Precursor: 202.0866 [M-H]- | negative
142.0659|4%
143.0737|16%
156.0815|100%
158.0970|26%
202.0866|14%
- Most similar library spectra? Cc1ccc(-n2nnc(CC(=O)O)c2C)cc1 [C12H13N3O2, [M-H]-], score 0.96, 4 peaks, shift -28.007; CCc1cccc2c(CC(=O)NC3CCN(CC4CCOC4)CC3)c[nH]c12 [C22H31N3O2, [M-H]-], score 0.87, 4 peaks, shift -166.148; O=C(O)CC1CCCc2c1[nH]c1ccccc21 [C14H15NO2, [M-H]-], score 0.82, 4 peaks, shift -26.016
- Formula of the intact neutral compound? C12H13NO2
- SMILES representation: CC1=Nc2cccc(C(=O)O)c2C1(C)C
- Instrument: Orbitrap ID-X, MSn scans merged into one pseudo-MS2
- Which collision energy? merged NCE 20/30/40/60
